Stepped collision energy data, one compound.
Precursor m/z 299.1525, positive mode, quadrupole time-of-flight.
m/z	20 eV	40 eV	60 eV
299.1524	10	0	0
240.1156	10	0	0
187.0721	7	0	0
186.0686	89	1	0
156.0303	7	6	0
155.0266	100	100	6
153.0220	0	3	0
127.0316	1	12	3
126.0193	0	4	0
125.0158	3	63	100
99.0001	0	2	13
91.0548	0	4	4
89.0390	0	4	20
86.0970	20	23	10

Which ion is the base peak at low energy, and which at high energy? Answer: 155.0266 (C8H8ClO+) and 125.0158 (C7H6Cl+), respectively.
Ionization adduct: [M+H]+
Which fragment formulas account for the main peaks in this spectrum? 186.0686 C9H13ClNO+, 155.0266 C8H8ClO+, 127.0316 C7H8Cl+, 125.0158 C7H6Cl+, 99.0001 C5H4Cl+, 89.0390 C7H5+, 86.0970 C5H12N+
Molecular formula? C15H23ClN2O2
What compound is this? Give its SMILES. COc1ccc(Cl)cc1CN(C)C(=O)C(N)C(C)(C)C
